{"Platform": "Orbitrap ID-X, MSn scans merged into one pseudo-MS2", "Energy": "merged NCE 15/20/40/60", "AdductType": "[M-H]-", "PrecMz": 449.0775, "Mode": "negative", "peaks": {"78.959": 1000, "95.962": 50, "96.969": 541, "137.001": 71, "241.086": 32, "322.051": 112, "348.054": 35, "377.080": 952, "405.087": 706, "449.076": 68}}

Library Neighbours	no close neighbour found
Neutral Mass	450.0853
Formula	C17H16FN6O6P
Precursor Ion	C17H15FN6O6P-
Class	Pyridines and derivatives / Phenylpyridines
Name	Tedizolid phosphate
Smiles	Cn1nnc(-c2ccc(-c3ccc(N4CC(COP(=O)(O)O)OC4=O)cc3F)cn2)n1
